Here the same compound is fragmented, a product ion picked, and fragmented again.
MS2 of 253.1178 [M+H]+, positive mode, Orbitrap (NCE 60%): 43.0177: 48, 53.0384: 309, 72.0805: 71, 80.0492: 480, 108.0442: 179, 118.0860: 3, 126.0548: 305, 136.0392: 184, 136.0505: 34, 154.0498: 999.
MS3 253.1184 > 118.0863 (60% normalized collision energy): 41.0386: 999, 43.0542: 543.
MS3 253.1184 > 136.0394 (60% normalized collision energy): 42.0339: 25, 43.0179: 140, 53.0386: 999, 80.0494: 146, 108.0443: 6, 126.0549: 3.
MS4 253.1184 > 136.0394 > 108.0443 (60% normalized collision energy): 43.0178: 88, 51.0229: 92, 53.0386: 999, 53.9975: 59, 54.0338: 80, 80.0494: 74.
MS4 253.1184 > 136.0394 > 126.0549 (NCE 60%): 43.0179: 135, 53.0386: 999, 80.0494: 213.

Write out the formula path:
C12H17N2O4+ -(C7H5NO2)-> C5H12NO2+
C12H17N2O4+ -(C5H11NO2)-> C7H6NO2+ -(CO)-> C6H6NO+
Question: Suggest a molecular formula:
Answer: C12H16N2O4
Question: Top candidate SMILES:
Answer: CCCN(CC(=O)O)C(=O)c1ccc(C)[nH]c1=O
